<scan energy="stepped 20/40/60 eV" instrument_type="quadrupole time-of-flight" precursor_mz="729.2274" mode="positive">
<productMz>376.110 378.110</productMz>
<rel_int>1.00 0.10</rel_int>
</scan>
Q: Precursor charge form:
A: [2M+Na]+
Q: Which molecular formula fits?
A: C19H19N3O2S
